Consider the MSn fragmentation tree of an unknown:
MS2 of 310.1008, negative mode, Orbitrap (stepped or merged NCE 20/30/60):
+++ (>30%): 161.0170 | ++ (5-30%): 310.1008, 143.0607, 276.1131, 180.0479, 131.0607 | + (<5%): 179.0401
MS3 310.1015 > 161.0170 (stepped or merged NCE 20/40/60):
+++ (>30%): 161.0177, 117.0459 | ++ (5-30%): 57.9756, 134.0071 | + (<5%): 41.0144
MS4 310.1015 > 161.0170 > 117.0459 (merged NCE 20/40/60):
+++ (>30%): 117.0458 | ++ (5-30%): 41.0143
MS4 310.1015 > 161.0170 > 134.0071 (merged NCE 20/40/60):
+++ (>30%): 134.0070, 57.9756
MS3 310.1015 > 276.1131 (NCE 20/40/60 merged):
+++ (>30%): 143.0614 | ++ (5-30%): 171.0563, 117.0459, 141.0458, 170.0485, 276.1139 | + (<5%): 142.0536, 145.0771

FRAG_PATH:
C17H16N3OS- -(C9H11NO)-> C8H5N2S- -(CS)-> C7H5N2-
C17H16N3OS- -(C9H11NO)-> C8H5N2S- -(CHN)-> C7H4NS-
C17H16N3OS- -(H2S)-> C17H14N3O-
Precursor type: [M-H]-
Q: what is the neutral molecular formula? C17H17N3OS
SMILES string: O=C(CSCc1nc2ccccc2[nH]1)NCc1ccccc1
Identified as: 2-[(1H-benzimidazol-2-ylmethyl)sulfanyl]-N-benzylacetamide
